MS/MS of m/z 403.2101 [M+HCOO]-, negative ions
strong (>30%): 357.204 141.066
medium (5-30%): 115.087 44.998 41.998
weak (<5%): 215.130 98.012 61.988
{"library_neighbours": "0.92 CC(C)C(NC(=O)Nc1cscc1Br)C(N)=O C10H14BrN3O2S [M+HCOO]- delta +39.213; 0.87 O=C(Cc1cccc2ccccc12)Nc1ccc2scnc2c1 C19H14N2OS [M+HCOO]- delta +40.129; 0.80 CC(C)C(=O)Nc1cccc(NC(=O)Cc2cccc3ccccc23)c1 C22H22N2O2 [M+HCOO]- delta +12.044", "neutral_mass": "358.2117", "candidate_formulas": "C10H28ClFN10O (-0.3 ppm), C18H26N6O2 (+0.5 ppm), C13H26F4N6O (+4.1 ppm); 19 CHNOPSFCl formulas within 5 ppm", "formula": "C18H26N6O2", "rdbe": "9", "groups": "amide, urea, pyridine, pyrazole", "name": "(2S)-2-({[1-(4-methylpyridin-2-yl)-5-propyl-1H-pyrazol-4-yl]carbamoyl}amino)pentanamide", "smiles": "CCCc1c(NC(=O)NC(CCC)C(N)=O)cnn1-c1cc(C)ccn1", "instrument": "Orbitrap ID-X", "collision_energy": "merged NCE 15/20/60"}
